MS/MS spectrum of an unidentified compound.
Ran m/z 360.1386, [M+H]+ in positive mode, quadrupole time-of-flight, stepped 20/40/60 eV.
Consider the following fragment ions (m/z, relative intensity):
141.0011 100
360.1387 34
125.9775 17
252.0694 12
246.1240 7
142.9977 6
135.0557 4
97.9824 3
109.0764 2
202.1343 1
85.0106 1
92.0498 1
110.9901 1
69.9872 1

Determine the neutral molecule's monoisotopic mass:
359.1304
Give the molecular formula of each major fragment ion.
252.0694 C12H14NO3S+, 246.1240 C13H16N3O2+, 141.0011 C6H5O2S+
Fragment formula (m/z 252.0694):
C12H14NO3S+
Product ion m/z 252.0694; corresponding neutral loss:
C6H8N2
From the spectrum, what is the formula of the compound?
C18H21N3O3S
Best-matching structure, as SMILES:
COc1ccsc1C(=O)N1CCCC(C(=O)Nc2ccc(C)cn2)C1
Known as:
1-(3-methoxythiophene-2-carbonyl)-N-(5-methylpyridin-2-yl)piperidine-3-carboxamide
